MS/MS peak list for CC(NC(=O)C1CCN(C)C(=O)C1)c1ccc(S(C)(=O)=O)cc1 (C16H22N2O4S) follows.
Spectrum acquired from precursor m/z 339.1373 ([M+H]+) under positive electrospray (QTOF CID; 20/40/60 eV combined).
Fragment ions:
S, 30-100% | 339.138 [C16H23N2O4S+] / 140.072 [C7H10NO2+] / 157.098 [C7H13N2O2+] / 121.066
M, 5-30% | 183.048 [C9H11O2S+] / 112.077 [C6H10NO+] / 77.039 [C6H5+] / 103.055 [C8H7+] / 91.055 [C7H7+] / 93.071 / 84.081 [C5H10N+]
W, 0-5% | 94.066 [C6H8N+]
CCS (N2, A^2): 169.0
